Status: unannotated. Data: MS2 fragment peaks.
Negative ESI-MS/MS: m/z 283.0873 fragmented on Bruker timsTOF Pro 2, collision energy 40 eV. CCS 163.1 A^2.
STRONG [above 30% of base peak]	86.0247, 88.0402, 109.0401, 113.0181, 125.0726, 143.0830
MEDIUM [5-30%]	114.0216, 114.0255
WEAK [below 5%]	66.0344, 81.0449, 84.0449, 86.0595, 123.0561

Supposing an [M-H]- ion, M works out to 283.0873 + 1.0073 = 284.0946 Da.
Within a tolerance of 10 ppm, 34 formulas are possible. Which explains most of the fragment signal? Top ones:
C11H16N4O3S +0.9 ppm, 100%
C9H18FN2O5P +3.0 ppm, 100%
C8H17FN4O4S -3.1 ppm, 100%
C8H14F2N4O5 +4.8 ppm, 100%
C13H14F2N2O3 -9.4 ppm, 100%
No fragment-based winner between C11H16N4O3S and C8H14F2N4O5; C11H16N4O3S is assigned (+0.9 ppm, RDBE 6).
Annotated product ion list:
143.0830 C6H11N2O2-, loss of C5H4N2OS
125.0726 C6H9N2O-, loss of C5H6N2O2S
123.0561 C6H7N2O-, loss of C5H8N2O2S
114.0255 C4H6N2S-, loss of C7H9N2O3
113.0181 C4H5N2S-, loss of C7H10N2O3
109.0401 C5H5N2O-, loss of C6H10N2O2S
88.0402 C3H6NO2-, loss of C8H9N3OS
86.0247 C3H4NO2-, loss of C8H11N3OS
66.0344 C4H4N-, loss of C7H11N3O3S
Parts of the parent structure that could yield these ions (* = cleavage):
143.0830 *N1CCOC(C(=O)NC)C1
114.0255 *Nc1nc(C)cs1
113.0181 *Nc1nc(C)cs1
88.0402 *OC(*)C(=O)NC
We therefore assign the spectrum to CNC(=O)C1CN(C(=O)Nc2nc(C)cs2)CCO1, a compound of formula C11H16N4O3S.
